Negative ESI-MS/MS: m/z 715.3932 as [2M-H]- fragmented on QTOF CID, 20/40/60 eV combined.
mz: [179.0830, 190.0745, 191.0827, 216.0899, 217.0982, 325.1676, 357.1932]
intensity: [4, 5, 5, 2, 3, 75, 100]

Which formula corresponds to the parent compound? C19H26N4O3
Any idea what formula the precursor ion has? C38H51N8O6-
Identify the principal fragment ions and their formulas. 357.1932 C19H25N4O3-, 325.1676 C18H21N4O2-, 217.0982 C12H13N2O2-, 191.0827 C10H11N2O2-, 179.0830 C9H11N2O2-
Anyone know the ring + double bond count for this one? 9
Inferred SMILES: COC1CC(c2nc(C)c(C)[nH]2)N(C(=O)c2cc(O)nc(C(C)C)c2)C1
What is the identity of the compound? 4-[(2S,4R)-2-(4,5-dimethyl-1H-imidazol-2-yl)-4-methoxypyrrolidine-1-carbonyl]-6-(propan-2-yl)pyridin-2-ol
